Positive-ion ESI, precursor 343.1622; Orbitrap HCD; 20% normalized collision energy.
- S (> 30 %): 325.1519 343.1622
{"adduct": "[M+H]+", "candidate_formulas": "C15H18N8O2 (-1.0 ppm), C17H21F3N2O2 (-1.7 ppm), C12H24F2N4O3S (+3.5 ppm), C12H19FN8O3 (-4.4 ppm), C13H31N2O2PS2 (-4.5 ppm); 29 CHNOPSFCl formulas within 5 ppm", "formula": "C17H21F3N2O2", "fragments": "325.1519 C17H20F3N2O+", "neutral_losses": "H2O (water) to 325.1519", "groups": "lactam, alcohol, tertiary amine, benzene ring, piperidine, trifluoromethyl", "smiles": "CC1(O)CCCN(C2CCN(c3ccccc3C(F)(F)F)C2=O)C1"}
